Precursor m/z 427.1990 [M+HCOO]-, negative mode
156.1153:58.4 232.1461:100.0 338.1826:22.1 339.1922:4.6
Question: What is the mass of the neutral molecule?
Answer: 382.2005
Question: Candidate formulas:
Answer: C21H26N4O3 (+0.8 ppm), C18H27FN4O4 (-2.2 ppm), C9H23F5N10O (+8.2 ppm); 60 CHNOPSFCl formulas within 10 ppm
Question: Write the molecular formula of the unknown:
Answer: C21H26N4O3
Question: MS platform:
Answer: Bruker timsTOF Pro 2
Question: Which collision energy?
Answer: 40 eV
Question: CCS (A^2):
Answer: 201.9
